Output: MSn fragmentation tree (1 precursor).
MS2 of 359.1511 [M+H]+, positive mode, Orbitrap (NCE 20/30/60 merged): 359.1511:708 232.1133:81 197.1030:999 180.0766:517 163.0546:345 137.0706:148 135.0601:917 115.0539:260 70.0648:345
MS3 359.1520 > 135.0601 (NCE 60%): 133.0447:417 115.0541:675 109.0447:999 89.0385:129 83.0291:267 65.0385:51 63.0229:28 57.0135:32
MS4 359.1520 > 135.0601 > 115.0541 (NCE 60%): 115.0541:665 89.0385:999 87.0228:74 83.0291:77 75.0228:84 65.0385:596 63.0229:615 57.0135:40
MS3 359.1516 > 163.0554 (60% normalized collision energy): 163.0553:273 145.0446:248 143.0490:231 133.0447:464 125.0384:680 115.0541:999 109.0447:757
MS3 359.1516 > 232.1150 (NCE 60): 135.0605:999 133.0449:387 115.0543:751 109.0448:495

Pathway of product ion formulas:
C18H20FN4O3+ -(C9H12N4O3)-> C9H8F+ -(FH)-> C9H7+
C18H20FN4O3+ -(C8H12N4O2)-> C10H8FO+
C18H20FN4O3+ -(C4H5N3O2)-> C14H15FNO+
Formula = C18H19FN4O3
Smiles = O=C(CC=Cc1ccccc1F)NC1CCN(c2cc(=O)[nH]c(=O)[nH]2)C1
Name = N-[(3S)-1-(2,6-dioxo-1,2,3,6-tetrahydropyrimidin-4-yl)pyrrolidin-3-yl]-4-(2-fluorophenyl)but-3-enamide
